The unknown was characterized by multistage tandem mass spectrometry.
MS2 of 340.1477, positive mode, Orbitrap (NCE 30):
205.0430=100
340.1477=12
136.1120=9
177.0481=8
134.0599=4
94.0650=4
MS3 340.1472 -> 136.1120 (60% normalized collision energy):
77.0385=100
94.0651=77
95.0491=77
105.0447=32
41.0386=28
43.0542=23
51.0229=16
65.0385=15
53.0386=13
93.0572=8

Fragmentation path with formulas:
C19H22N3OS+ -(C10H8N2OS)-> C9H14N+
Question: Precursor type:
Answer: [M+H]+
Question: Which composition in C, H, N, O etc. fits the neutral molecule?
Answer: C19H21N3OS
Question: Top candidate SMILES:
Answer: Cc1cccc2[nH]c(SCC(=O)N(c3ccccc3)C(C)C)nc12
